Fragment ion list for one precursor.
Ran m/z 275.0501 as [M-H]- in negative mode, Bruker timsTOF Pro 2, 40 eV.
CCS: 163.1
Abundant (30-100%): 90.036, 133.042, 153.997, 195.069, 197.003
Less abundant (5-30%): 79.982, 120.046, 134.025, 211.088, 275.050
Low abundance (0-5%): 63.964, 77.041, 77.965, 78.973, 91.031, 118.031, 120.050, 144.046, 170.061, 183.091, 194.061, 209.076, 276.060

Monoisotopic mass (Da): 276.0569
What's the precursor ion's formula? C13H11N2O3S-
Loss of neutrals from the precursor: C6H6 (benzene) to 197.003
Formula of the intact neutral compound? C13H12N2O3S
Name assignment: N-(3-sulfamoylphenyl)benzamide
Assigned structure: NS(=O)(=O)c1cccc(NC(=O)c2ccccc2)c1
